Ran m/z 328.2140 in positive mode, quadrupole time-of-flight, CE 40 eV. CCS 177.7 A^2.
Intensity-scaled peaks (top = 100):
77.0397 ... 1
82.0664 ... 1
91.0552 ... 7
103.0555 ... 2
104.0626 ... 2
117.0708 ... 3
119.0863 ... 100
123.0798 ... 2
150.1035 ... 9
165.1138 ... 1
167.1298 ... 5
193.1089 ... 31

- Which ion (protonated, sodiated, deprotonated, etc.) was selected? [M+H]+
- What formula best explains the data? C18H25N5O
- Elucidated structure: Cc1ccc(CNC(=O)N2CCC(c3nncn3C)CC2)c(C)c1
- State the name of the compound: N-[(2,4-dimethylphenyl)methyl]-4-(4-methyl-4H-1,2,4-triazol-3-yl)piperidine-1-carboxamide
